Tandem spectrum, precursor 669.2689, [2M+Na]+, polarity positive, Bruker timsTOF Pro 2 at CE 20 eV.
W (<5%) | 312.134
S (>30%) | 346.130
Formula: C16H22ClN3O2
